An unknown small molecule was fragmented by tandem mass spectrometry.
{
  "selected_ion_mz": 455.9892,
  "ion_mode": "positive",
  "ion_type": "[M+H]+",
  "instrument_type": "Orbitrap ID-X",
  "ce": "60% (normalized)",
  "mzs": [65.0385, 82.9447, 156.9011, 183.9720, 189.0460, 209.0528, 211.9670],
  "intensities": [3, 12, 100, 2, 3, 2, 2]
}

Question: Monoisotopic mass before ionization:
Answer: 454.9818
Question: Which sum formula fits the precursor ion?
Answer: C16H12Cl3F3N3O3+
Question: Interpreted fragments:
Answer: 156.9011 C3Cl3O+
Question: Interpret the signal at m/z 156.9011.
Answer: C3Cl3O+
Question: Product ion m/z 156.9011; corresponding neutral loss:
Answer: C13H12F3N3O2
Question: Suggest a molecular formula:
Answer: C16H11Cl3F3N3O3
Question: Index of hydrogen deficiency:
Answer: 10
Question: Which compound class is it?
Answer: Pyrazoles
Question: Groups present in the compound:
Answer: ester; amide; benzene ring; pyrazole; trifluoromethyl
Question: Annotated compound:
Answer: Pyr3
Question: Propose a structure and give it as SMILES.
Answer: CCOC(=O)c1cnn(-c2ccc(NC(=O)C(Cl)=C(Cl)Cl)cc2)c1C(F)(F)F
